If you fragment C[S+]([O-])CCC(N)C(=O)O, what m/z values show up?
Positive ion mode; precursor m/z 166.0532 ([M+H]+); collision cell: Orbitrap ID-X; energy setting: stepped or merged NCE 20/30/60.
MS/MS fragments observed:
{"masses": [46.9949,56.0494,62.9898,74.0235,74.0598,75.0261,78.0132,102.0548,149.0269,166.0536], "heights": [3,60,4,100,4,21,2,17,14,8]}
